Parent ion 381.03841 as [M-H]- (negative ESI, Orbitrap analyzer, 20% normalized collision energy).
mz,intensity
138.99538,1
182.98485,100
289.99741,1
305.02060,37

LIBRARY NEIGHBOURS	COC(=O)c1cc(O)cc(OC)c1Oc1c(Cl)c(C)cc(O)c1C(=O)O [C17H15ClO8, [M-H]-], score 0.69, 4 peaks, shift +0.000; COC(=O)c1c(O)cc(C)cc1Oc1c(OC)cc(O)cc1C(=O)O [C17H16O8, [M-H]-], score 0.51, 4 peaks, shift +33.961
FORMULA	C17H15ClO8
PRECURSOR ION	C17H14ClO8-
FRAGMENTS	182.98485 C8H4ClO3-
CLASS	Diphenylethers
NP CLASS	Polyketides > Diphenyl ethers (DPEs)
GROUPS	carboxylic acid, ester, phenol, methoxy, benzene ring, aryl chloride
SMILES	COC(=O)c1cc(O)cc(OC)c1Oc1cc(C)c(Cl)c(O)c1C(=O)O
NAME	Isodihydromaldoxin
REPORTED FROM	Aspergillus flavipes
